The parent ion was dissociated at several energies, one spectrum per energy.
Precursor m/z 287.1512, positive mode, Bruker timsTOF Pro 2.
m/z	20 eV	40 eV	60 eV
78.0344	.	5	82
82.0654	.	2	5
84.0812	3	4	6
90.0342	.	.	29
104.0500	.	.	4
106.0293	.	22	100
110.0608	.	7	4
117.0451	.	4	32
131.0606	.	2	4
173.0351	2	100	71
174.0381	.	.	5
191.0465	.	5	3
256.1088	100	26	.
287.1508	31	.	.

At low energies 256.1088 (C14H14N3O2+) dominates the spectrum; 106.0293 (C6H4NO+) does so at high energies.
- Fragmented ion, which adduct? [M+H]+
- Fragment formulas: 256.1088 C14H14N3O2+; 173.0351 C9H5N2O2+; 117.0451 C7H5N2+; 106.0293 C6H4NO+; 90.0342 C6H4N+; 78.0344 C5H4N+
- Which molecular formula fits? C15H18N4O2
- In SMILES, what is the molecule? CNCC1CCCN1C(=O)c1cc(-c2ccncc2)on1
